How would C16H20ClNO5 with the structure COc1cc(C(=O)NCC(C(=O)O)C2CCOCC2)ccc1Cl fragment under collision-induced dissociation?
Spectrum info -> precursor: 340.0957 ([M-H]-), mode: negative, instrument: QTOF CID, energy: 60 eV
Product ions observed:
strong (>30%): 125.059 141.012
medium (5-30%): 184.016
weak (<5%): 171.063
